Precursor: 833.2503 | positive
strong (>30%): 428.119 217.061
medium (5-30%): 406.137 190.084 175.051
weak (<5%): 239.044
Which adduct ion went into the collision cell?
[2M+Na]+
Neutral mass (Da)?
405.1300
What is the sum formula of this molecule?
C20H18F3N3O3
Note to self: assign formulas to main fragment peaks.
175.051 C9H7N2O2+
In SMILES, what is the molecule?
CN(Cc1ccccc1C(F)(F)F)C(=O)CCn1c(=O)[nH]c(=O)c2ccccc21
Which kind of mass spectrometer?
Bruker timsTOF Pro 2
Energy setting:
60 eV
CCS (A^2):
259.5
